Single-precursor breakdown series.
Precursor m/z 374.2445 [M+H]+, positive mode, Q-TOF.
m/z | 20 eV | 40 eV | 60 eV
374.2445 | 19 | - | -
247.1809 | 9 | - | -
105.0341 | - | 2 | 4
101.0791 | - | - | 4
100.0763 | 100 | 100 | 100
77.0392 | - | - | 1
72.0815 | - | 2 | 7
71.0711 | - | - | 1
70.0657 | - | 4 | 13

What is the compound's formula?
C21H31N3O3
Structure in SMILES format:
C(CC)N(C(=O)C1COCCN1C)C1CCN(C(=O)c2ccccc2)CC1
So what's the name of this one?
N-(1-benzoylpiperidin-4-yl)-4-methyl-N-propylmorpholine-3-carboxamide
